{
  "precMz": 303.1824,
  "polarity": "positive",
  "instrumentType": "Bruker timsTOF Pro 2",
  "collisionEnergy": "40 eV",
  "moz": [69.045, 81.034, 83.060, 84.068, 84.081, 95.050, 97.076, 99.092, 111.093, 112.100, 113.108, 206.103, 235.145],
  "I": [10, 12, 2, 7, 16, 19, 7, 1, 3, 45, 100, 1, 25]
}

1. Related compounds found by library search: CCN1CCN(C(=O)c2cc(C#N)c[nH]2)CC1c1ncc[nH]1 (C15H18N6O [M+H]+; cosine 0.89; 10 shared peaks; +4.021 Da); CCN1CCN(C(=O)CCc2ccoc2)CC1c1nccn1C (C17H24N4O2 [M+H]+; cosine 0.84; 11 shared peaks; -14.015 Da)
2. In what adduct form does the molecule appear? [M+H]+
3. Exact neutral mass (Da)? 302.1743
4. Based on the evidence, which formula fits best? C16H22N4O2
5. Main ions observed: 235.145 C13H19N2O2+, 113.108 C6H13N2+, 112.100 C6H12N2+, 95.050 C6H7O+, 84.081 C5H10N+
6. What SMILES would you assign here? CCN1CCN(C(=O)CCc2ccoc2)CC1c1ncc[nH]1
